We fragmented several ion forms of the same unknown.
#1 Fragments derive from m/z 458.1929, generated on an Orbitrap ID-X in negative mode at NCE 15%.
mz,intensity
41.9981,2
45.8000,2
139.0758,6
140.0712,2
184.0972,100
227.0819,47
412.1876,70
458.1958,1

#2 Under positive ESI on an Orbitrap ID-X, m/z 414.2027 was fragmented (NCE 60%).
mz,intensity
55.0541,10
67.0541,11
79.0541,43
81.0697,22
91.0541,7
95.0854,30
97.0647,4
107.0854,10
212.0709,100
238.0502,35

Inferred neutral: 413.1947 from 458.1929 as [M+HCOO]-; 413.1954 from 414.2027 as [M+H]+
{"formula": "C22H27N3O5", "fragments": "from the [M+HCOO]- precursor, 412.1876 C22H26N3O5-, 227.0819 C13H11N2O2-, 184.0972 C9H14NO3-, 139.0758 C8H11O2-", "smiles": "NC(=O)c1ccccc1Oc1ccc(NC(=O)NC(CCO)C2CCOCC2)cc1"}
